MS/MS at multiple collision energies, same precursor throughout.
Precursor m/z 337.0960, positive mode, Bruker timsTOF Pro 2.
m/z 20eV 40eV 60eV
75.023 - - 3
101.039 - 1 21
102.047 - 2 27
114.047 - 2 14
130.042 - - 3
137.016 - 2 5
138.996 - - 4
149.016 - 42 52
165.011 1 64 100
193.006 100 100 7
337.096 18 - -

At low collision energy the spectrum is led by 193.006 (C10H6ClO2+); at high energy, 165.011 (C9H6ClO+) takes over.
- Which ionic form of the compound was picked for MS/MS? [M+H]+
- For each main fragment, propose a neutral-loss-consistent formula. 193.006 C10H6ClO2+, 165.011 C9H6ClO+, 149.016 C9H6Cl+, 114.047 C9H6+, 102.047 C8H6+, 101.039 C8H5+
- Give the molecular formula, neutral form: C16H17ClN2O4
- Molecular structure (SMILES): C1(C(=O)NC)CN(C(=O)C2=Cc3cc(Cl)ccc3OC2)CCO1
